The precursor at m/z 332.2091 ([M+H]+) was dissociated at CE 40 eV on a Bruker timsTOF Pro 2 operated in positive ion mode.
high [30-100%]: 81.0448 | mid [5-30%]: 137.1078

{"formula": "C17H25N5O2", "groups": "tertiary amine, pyrrolidine, pyrazole", "smiles": "n1cc(CN2CC3COCC3(c3nnc(C)o3)C2)cn1C(C)(C)C"}
